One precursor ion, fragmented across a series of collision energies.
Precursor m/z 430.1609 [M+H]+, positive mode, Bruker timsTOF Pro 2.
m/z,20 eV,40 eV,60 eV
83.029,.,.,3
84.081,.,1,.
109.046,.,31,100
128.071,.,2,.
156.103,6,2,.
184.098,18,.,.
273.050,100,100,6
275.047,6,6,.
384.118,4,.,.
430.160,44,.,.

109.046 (C7H6F+) becomes the base peak at high energy, while 273.050 (C14H10FN2OS+) holds that role at low energy.
{"fragments": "273.050 C14H10FN2OS+, 184.098 C9H14NO3+, 109.046 C7H6F+", "formula": "C22H24FN3O3S", "name": "ethyl 1-{1-[(4-fluorophenyl)methyl]-3-methyl-1H-thieno[2,3-c]pyrazole-5-carbonyl}piperidine-3-carboxylate", "smiles": "CCOC(=O)C1CCCN(C(=O)c2cc3c(C)nn(Cc4ccc(F)cc4)c3s2)C1"}
